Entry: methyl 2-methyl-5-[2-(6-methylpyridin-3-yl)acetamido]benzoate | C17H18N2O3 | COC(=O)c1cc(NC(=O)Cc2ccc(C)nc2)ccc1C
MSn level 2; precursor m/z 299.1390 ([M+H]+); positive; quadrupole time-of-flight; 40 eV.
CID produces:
77.0388:53 79.0544:92 92.0494:41 106.0653:999 107.0730:854 134.0602:781 196.0996:80 197.0841:90 211.1230:103 212.1068:105 239.1184:373 267.1132:312
CCS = 169.2
